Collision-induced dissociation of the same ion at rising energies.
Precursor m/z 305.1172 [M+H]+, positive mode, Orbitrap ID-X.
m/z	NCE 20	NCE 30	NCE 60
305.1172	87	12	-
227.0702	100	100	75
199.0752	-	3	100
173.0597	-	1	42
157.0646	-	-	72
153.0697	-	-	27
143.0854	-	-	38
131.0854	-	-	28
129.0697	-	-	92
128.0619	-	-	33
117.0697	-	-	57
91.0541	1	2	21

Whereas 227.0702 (C14H11O3+) is the most intense fragment under gentle conditions, 199.0752 (C13H11O2+) prevails under harsh ones.
Which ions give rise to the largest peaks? 227.0702 C14H11O3+, 199.0752 C13H11O2+, 173.0597 C11H9O2+, 157.0646 C11H9O+, 153.0697 C12H9+, 91.0541 C7H7+. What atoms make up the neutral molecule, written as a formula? C20H16O3. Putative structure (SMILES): O=c1oc2c(c(O)c1Cc1ccccc1)-c1ccccc1CC2. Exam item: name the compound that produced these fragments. 2-benzyl-1-hydroxy-5,6-dihydro-3H-benzo[f]chromen-3-one.
